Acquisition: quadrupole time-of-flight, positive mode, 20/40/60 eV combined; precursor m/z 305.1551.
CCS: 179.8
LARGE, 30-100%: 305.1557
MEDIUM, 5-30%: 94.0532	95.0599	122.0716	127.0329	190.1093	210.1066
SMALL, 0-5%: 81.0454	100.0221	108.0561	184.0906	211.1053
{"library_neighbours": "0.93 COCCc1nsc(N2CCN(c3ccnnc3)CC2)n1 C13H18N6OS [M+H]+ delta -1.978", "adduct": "[M+H]+", "neutral_mass": "304.1470", "formula": "C14H20N6S", "smiles": "CC(C)(C)c1nsc(N2CCN(c3ccnnc3)CC2)n1"}
